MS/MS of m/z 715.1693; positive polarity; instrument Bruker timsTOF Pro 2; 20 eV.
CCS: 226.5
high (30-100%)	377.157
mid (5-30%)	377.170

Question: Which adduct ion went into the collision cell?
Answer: [2M+Na]+
Question: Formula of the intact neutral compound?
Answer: C16H15FN4O2S
